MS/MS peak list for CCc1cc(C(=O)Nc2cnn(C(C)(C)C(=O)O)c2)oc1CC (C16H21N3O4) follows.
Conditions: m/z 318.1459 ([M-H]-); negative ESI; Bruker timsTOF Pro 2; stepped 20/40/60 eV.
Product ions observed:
Abundant (> 30 %): 274.1561	318.1460. Less abundant (5–30 %): 108.0204	123.0816	232.1090	247.1453	256.1461	258.1249. Low abundance (≤ 5 %): 123.0565	149.0607	150.0673.
Collision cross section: 180.7
